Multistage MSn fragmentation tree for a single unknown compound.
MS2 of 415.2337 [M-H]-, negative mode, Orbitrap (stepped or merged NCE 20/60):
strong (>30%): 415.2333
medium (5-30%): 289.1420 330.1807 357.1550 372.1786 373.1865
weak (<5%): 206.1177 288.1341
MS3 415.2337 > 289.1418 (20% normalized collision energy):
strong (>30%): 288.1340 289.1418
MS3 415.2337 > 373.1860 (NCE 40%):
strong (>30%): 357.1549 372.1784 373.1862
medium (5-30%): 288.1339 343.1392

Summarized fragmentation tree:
C22H31N4O4- -(C3H6)-> C19H25N4O4-
Elemental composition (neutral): C22H32N4O4
Is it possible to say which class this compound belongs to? Purines and purine derivatives
Known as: Tonapofylline
Structure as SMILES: CCCn1c(=O)c2[nH]c(C34CCC(CCC(=O)O)(CC3)CC4)nc2n(CCC)c1=O
